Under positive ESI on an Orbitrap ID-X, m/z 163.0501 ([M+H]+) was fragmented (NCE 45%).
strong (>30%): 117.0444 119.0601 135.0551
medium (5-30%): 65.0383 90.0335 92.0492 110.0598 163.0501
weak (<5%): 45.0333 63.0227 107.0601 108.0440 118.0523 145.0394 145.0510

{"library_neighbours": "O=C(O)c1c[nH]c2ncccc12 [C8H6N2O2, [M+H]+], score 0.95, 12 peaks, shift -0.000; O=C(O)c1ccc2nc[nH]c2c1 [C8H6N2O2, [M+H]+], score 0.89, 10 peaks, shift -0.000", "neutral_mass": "162.0429", "formula": "C8H6N2O2", "fragments": "135.0551 C7H7N2O+; 119.0601 C7H7N2+; 117.0444 C7H5N2+", "neutral_losses": "CO (carbon monoxide) to 135.0551; CO2 (carbon dioxide) to 119.0601; CH2O2 (formic acid (or H2O + CO)) to 117.0444", "groups": "carboxylic acid, pyridine", "smiles": "c1nc2[nH]ccc2cc1C(=O)O", "name": "1H-Pyrrolo[2,3-b]pyridine-5-carboxylic acid"}
